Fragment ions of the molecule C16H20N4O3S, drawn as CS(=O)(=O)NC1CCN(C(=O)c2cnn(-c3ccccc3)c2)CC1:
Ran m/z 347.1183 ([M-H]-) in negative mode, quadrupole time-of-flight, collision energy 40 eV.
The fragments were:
347.120: 49 / 214.098: 28
186.068: 45 / 177.070: 1000
175.055: 26 / 162.047: 97
143.061: 64 / 120.012: 184
93.997: 230 / 78.986: 52
78.974: 56 / 63.962: 36
